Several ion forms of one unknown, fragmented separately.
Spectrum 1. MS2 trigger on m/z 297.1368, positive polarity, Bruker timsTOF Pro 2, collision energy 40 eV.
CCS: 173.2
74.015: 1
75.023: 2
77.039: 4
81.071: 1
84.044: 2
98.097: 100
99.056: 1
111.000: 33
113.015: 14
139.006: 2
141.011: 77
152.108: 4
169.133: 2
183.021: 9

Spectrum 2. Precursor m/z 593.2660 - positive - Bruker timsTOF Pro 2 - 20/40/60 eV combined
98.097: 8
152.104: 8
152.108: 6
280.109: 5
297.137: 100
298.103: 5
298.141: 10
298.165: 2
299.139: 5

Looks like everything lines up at 296.1295 from 297.1368 as [M+H]+; 296.1294 from 593.2660 as [2M+H]+ neutral.
FORMULA	C15H21ClN2O2
FRAGMENTS	from the [2M+H]+ precursor, 297.137 C15H22ClN2O2+, 280.109 C15H19ClNO2+, 152.108 C9H14NO+, 98.097 C6H12N+
SMILES	CC1CC(N)CCN1C(=O)CCOc1cccc(Cl)c1
